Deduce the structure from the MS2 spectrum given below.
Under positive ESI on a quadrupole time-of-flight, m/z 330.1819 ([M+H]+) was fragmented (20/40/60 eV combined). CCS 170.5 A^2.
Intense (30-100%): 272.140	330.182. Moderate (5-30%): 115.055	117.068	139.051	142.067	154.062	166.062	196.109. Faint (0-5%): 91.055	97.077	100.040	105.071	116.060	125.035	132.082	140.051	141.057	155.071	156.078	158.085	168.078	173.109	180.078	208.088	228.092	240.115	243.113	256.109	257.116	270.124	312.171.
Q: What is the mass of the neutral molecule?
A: 329.1739
Q: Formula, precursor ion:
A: C18H24N3O3+
Q: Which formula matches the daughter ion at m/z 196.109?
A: C9H14N3O2+
Q: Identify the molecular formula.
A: C18H23N3O3
Q: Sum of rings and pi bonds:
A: 9
Q: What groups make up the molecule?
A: methoxy, aniline nitrogen, benzene ring, morpholine, pyrimidine
Q: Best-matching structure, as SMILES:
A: COc1cc(OC)nc(N2CC(c3ccccc3C)OCC2C)n1
